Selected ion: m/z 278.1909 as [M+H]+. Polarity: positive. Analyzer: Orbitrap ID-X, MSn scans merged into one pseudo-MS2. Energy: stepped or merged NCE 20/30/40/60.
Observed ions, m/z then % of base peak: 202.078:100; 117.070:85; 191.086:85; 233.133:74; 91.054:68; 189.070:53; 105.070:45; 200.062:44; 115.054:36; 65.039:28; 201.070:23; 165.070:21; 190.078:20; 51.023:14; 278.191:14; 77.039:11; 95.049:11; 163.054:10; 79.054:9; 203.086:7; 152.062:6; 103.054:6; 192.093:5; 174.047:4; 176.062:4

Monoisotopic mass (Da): 277.1830
What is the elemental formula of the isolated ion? C20H24N+
Note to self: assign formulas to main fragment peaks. 233.133 C18H17+; 202.078 C16H10+; 191.086 C15H11+; 189.070 C15H9+; 117.070 C9H9+; 115.054 C9H7+; 105.070 C8H9+; 91.054 C7H7+
How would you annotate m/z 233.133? C18H17+
So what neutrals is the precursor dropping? C2H7N (dimethylamine or ethylamine) to 233.133
Which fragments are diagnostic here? 91.054 = benzyl/tropylium; 77.039 = phenyl
Which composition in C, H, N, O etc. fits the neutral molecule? C20H23N
Unsaturation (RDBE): 10
Class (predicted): Dibenzocycloheptenes
Which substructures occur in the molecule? tertiary amine; benzene ring
Compound: amitriptyline
Which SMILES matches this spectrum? CN(C)CCC=C1c2ccccc2CCc2ccccc21
